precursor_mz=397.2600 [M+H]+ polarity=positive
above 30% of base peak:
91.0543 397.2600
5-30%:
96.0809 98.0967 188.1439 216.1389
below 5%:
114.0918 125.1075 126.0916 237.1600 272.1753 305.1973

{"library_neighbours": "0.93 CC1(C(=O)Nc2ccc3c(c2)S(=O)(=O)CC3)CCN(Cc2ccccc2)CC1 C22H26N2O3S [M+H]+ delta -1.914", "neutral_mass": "396.2525", "formula": "C23H32N4O2", "rdbe": "10", "smiles": "CC1(C(=O)NC2CC(Cn3cccn3)CC2O)CCN(Cc2ccccc2)CC1", "instrument": "Bruker timsTOF Pro 2", "collision_energy": "stepped 20/40/60 eV", "ccs": "202.0"}
